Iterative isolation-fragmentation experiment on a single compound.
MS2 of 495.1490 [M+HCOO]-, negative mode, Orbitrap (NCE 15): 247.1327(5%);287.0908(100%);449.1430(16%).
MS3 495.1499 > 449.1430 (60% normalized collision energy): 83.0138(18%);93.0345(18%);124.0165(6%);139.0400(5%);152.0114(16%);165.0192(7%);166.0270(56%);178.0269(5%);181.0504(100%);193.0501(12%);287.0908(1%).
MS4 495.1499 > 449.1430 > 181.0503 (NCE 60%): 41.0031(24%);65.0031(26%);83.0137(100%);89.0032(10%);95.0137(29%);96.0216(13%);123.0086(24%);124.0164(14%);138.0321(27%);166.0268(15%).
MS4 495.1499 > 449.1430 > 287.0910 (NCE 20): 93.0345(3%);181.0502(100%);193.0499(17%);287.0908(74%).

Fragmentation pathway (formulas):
C23H27O12- -(CH2O2)-> C22H25O10- -(C13H16O6)-> C9H9O4-
C23H27O12- -(CH2O2)-> C22H25O10- -(C6H10O5)-> C16H15O5-
Formula	C22H26O10
Np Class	Shikimates and Phenylpropanoids > Flavonoids > Chalcones
Smiles	Oc1cc(O)cc(OC2OC(CO)C(O)C(O)C2O)c1C(=O)CCc1ccc(OC)cc1
Name	4-Methoxyphlorizin
